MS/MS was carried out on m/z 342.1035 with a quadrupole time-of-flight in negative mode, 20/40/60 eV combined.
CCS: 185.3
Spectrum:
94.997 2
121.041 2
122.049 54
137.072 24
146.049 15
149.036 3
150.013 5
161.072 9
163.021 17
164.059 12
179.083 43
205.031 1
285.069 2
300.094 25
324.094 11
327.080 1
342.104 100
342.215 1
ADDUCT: [M-H]-
FORMULA: C16H17N5O2S
SMILES: COc1ccc(NC(C)=O)c(NCc2nc(-c3cccs3)n[nH]2)c1
